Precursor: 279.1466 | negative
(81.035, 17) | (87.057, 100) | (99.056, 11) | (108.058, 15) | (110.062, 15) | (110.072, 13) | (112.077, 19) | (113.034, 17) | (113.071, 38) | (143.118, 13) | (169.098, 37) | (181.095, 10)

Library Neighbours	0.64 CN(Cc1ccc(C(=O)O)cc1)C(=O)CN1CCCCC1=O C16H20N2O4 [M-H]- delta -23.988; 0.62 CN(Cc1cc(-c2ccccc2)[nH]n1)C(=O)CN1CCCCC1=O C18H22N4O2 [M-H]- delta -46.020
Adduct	[M-H]-
Formula	C13H20N4O3
Fragments	169.098 C8H13N2O2-, 113.071 C5H9N2O-, 87.057 C3H7N2O-
Smiles	CN(Cc1ncc[nH]1)C(=O)CN1CCCCC(O)C1=O
Instrument	Bruker timsTOF Pro 2
Collision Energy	60 eV
Ccs	162.4
